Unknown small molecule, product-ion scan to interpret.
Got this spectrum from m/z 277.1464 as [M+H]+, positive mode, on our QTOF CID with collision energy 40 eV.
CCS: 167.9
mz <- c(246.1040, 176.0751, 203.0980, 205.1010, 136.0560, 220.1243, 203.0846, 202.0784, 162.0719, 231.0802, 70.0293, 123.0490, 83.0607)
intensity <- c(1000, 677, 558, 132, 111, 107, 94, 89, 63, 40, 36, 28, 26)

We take [M+H]+, so the intact neutral weighs 277.1464 - 1.0073 = 276.1391 Da.
10 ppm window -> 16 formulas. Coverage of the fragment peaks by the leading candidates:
C14H17FN4O +1.8 ppm, 99%
C7H14F2N10 +7.3 ppm, 98%
C9H20N6O2S +8.3 ppm, 99%
Coverage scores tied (C14H17FN4O, C9H20N6O2S); formula set to C14H17FN4O (+1.8 ppm, RDBE 8).
With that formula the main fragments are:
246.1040 C13H13FN3O+, loss of methylamine (CH5N)
231.0802 C12H10FN3O+, loss of C2H8N
220.1243 C12H15FN3+, loss of C2H3NO
203.0980 C12H12FN2+, loss of C2H6N2O
202.0784 C11H9FN3+, loss of C3H9NO
176.0751 C10H9FN2+, loss of C4H9N2O
136.0560 C8H7FN+, loss of C6H11N3O
Give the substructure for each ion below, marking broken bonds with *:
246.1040 *C(=O)NC(C)c1ccc(-n2ccnc2C)c(F)c1
220.1243 *NC(C)c1ccc(-n2ccnc2C)c(F)c1
203.0980 *C(C)c1ccc(-n2ccnc2C)c(F)c1
176.0751 *c1ccc(-n2ccnc2C)c(F)c1
On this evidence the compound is 1-{1-[3-fluoro-4-(2-methyl-1H-imidazol-1-yl)phenyl]ethyl}-3-methylurea (C14H17FN4O), SMILES CNC(=O)NC(C)c1ccc(-n2ccnc2C)c(F)c1.
